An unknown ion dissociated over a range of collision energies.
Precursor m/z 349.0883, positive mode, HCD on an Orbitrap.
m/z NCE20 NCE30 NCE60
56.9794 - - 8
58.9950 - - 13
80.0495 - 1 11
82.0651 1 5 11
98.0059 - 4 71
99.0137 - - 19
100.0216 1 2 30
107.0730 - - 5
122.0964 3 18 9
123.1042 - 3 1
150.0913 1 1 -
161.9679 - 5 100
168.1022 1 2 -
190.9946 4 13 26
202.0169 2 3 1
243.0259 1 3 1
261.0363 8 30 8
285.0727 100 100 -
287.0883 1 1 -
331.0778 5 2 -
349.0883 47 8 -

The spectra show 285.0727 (C12H17N2O2S2+) as the strongest signal at low energy, with 161.9679 (C4H4NO2S2+) taking its place at high energy.
- Identify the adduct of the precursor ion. [M+H]+
- Molecular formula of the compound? C13H20N2O5S2
- Which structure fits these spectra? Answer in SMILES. Cc1ncc(S(=O)(=O)N2CCC(O)(C(C)(C)C(=O)O)CC2)s1
